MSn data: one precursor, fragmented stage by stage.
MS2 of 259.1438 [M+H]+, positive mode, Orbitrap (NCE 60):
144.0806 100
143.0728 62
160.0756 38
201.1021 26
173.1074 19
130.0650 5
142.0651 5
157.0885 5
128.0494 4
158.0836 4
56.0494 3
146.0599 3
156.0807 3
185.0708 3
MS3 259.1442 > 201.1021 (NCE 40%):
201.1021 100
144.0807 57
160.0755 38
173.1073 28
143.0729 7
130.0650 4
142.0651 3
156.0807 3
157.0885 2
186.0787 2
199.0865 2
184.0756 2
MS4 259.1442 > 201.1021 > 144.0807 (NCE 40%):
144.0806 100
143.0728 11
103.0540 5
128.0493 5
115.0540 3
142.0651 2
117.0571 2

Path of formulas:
C15H19N2O2+ -(C3H6O)-> C12H13N2O+ -(C2H3NO)-> C10H10N+
formula	C15H18N2O2
smiles	c1ccc2nc(C)cc(C(=O)N(C)C(C)CO)c2c1
